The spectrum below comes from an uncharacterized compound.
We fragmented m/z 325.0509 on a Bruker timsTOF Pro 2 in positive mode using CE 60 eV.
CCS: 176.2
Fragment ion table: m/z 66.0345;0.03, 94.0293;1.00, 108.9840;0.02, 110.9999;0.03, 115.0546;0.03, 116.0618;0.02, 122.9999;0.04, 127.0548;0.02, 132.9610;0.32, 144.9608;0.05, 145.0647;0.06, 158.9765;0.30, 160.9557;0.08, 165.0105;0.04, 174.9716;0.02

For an [M+H]+ ion, the uncharged species has mass 325.0509 - 1.0073 = 324.0436 Da.
113 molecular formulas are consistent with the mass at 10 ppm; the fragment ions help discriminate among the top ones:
C8H14Cl2N8S -0.9 ppm, 92%
C15H14Cl2N2O2 +1.2 ppm, 98%
C14H14ClN2O3P +1.7 ppm, 99%
C11H15ClFN2O4P -1.8 ppm, 98%
C12H15Cl2FN2O3 -2.3 ppm, 90%
Tied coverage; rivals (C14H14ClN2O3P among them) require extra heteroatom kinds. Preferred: C15H14Cl2N2O2, +1.2 ppm, RDBE 9.
Peak-by-peak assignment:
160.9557 C6H3Cl2O+, loss of C9H12N2O
158.9765 C7H5Cl2+, loss of C8H10N2O2
145.0647 C10H9O+, loss of C5H6Cl2N2O
144.9608 C6H3Cl2+, loss of C9H12N2O2
132.9610 C5H3Cl2+, loss of C10H12N2O2
122.9999 C7H4Cl+, loss of C8H11ClN2O2
94.0293 C5H4NO+, loss of C10H11Cl2NO
The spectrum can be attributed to 3-[3-(3,4-dichlorophenoxy)pyrrolidine-1-carbonyl]-1H-pyrrole, C15H14Cl2N2O2, O=C(c1cc[nH]c1)N1CCC(Oc2ccc(Cl)c(Cl)c2)C1.
